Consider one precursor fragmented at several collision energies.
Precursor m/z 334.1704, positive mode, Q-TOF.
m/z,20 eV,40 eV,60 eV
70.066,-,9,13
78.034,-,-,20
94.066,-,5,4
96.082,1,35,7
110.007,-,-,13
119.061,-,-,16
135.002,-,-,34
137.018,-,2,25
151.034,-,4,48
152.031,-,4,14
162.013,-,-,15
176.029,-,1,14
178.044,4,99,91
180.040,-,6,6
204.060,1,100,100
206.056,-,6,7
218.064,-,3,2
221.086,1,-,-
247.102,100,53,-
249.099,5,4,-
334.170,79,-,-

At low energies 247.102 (C12H15N4S+) dominates the spectrum; 204.060 (C10H10N3S+) does so at high energies.
What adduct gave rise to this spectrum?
[M+H]+
Elemental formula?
C16H23N5OS
Give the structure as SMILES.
CC(C)NC(=O)C(C)N1CCN(c2nc3cccnc3s2)CC1
Name:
N-(propan-2-yl)-2-(4-{[1,3]thiazolo[5,4-b]pyridin-2-yl}piperazin-1-yl)propanamide
